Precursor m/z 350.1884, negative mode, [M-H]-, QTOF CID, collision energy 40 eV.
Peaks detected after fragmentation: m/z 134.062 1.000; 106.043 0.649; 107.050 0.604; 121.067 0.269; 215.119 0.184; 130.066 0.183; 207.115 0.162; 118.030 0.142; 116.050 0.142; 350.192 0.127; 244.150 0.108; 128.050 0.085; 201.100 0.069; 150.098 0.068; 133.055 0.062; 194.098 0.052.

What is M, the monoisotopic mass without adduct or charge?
351.1947
Any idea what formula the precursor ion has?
C21H24N3O2-
Annotate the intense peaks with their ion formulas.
215.119 C13H15N2O-; 134.062 C8H8NO-; 130.066 C9H8N-; 121.067 C8H9O-; 107.050 C7H7O-
Calculated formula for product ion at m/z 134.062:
C8H8NO-
Product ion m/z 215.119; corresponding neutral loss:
C8H9NO
Deduce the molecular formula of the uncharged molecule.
C21H25N3O2
Note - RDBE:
11
Groups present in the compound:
amide; methoxy; tertiary amine; benzene ring; indole
Identify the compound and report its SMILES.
COc1cccc(CN(C)CC(=O)NCCc2c[nH]c3ccccc23)c1
